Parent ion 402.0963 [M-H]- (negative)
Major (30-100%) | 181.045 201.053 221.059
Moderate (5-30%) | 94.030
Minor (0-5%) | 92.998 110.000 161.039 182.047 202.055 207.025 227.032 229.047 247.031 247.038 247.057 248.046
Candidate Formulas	C21H16F3NO4 (+1.1 ppm), C19H24ClF2NS2 (+7.2 ppm), C15H15FN9O2P (-8.6 ppm); 172 CHNOPSFCl formulas within 10 ppm
Formula	C21H16F3NO4
Groups	ester; amide; methoxy; benzene ring; furan; trifluoromethyl
Smiles	COC(=O)c1ccc(CNC(=O)c2ccccc2-c2ccc(C(F)(F)F)cc2)o1
Instrument	Bruker timsTOF Pro 2
Collision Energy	60 eV
Ccs	195.0
